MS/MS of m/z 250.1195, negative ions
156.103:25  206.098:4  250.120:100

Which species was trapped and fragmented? [M-H]-
Which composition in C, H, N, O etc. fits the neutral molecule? C12H17N3O3
Fragmentation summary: 156.103 C8H14NO2-
Q: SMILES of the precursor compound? O=C(O)CCC1CCN(C(=O)c2cn[nH]c2)CC1
MS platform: Orbitrap ID-X
Energy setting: NCE 20%
